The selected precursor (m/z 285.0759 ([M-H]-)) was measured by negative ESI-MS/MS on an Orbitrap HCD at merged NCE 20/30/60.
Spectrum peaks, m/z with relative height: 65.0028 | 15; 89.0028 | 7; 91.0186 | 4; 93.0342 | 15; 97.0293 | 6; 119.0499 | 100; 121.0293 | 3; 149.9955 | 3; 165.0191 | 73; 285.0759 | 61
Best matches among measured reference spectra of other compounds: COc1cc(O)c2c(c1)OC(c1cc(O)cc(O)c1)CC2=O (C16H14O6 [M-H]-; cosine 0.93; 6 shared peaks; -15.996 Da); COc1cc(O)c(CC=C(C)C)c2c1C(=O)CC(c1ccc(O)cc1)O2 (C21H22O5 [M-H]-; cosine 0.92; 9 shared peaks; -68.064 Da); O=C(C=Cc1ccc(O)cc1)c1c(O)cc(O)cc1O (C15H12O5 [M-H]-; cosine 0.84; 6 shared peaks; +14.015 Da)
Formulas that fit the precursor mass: C11H23ClO2S2 (+1.3 ppm), C10H7FN10 (-2.6 ppm), C16H14O5 (-3.3 ppm); 21 CHNOPSFCl formulas within 5 ppm
Molecular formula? C16H14O5
Loss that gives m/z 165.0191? C8H8O
Superclass/class: Phenylpropanoids and polyketides > Flavonoids > O-methylated flavonoids
Structural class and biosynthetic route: Shikimates and Phenylpropanoids > Flavonoids
Any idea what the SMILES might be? COc1cc(O)c2c(c1)OC(c1ccc(O)cc1)CC2=O
What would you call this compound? Sakuranetin
